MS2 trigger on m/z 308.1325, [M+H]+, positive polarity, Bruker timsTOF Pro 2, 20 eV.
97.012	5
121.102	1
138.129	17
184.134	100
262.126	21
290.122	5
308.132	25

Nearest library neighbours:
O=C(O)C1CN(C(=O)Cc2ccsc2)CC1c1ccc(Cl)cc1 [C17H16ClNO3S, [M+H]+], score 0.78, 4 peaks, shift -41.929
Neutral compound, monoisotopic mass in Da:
307.1242
MolecularFormula:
C16H21NO3S
Which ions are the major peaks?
262.126 C15H20NOS+; 184.134 C10H18NO2+; 138.129 C9H16N+
Neutral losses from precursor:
CH2O2 (formic acid (or H2O + CO)) to 262.126
Substructure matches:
carboxylic acid, amide, piperidine, thiophene
Connectivity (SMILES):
O=C(O)C1CCC2CCCCC2N1C(=O)Cc1ccsc1
